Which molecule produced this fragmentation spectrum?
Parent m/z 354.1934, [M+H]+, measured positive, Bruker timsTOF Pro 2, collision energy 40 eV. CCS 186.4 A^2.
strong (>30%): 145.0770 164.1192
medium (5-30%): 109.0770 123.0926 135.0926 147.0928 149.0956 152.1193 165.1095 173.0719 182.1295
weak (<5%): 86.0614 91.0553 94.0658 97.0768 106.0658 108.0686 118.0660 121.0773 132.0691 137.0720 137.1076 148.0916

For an [M+H]+ ion, the uncharged species has mass 354.1934 - 1.0073 = 353.1861 Da.
Formula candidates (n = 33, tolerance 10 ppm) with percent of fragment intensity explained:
C16H24FN5O3 -0.6 ppm, 84%
C17H28N3O3P -2.0 ppm, 86%
C19H23N5O2 +2.7 ppm, 84%
C14H24ClN9 +5.1 ppm, 76%
C16H27N5O2S -6.9 ppm, 85%
Candidate C19H23N5O2 preferred (+2.7 ppm, RDBE 11); candidates such as C17H28N3O3P achieve the same coverage only with more heteroatom kinds.
Subformula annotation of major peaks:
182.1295 C9H16N3O+, loss of C10H8N2O
173.0719 C10H9N2O+, loss of C9H15N3O
164.1192 C9H14N3+, loss of C10H10N2O2
152.1193 C8H14N3+, loss of C11H10N2O2
145.0770 C9H9N2+, loss of C10H15N3O2
Likely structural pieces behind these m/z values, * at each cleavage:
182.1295 *NC1CCOC1c1cn(C)nc1C
173.0719 *C(=O)Cc1nn(C)c2ccccc12
145.0770 *Cc1nn(C)c2ccccc12
Match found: C19H23N5O2 / Cc1nn(C)cc1C1OCCC1NC(=O)Cc1nn(C)c2ccccc12
